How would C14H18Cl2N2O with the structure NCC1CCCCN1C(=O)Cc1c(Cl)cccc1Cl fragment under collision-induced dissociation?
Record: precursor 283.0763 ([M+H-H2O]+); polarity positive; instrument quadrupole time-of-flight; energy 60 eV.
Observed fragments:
>30%: 158.9768 [C7H5Cl2+]. 5-30%: 81.0458 [C4H5N2+],122.9999 [C7H4Cl+],227.0147 [C10H9Cl2N2+],241.0302 [C11H11Cl2N2+]. <5%: 99.0001,124.0073 [C7H5Cl+],132.9604,156.0694,283.0786 [C14H17Cl2N2+].
